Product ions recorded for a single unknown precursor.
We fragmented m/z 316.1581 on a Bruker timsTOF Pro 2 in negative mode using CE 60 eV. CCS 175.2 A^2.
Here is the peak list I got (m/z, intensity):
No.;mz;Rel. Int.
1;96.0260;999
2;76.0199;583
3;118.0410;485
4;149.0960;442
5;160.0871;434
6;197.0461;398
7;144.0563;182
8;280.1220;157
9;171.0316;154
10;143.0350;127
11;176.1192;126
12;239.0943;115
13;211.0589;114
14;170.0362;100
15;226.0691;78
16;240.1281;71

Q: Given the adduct [M-H]-, what is the neutral mass? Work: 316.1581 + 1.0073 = 317.1654 Da.
My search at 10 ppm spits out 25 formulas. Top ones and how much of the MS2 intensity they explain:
C16H20FN5O +0.6 ppm, 94%
C13H21F2N5O2 -3.0 ppm, 76%
C14H25FN3O2P -4.6 ppm, 89%
C15H24FNO5 +4.8 ppm, 78%
Formula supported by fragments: C16H20FN5O, +0.6 ppm, RDBE 9.
What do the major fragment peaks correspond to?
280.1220 C15H14N5O-, loss of CH5F
239.0943 C13H11N4O-, loss of C3H8FN
176.1192 C10H14N3-, loss of C6H5FN2O
160.0871 C9H10N3-, loss of C7H9FN2O
118.0410 C6H4N3-, loss of C10H15FN2O
96.0260 C5H3FN-, loss of C11H16N4O
These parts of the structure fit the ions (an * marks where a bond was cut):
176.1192 *CCCCC(*)c1n[nH]c(C(C)C)n1
96.0260 *c1ccncc1F
Candidate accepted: CC(C)c1nc(C2CCCCN2C(=O)c2ccncc2F)n[nH]1, C16H20FN5O.
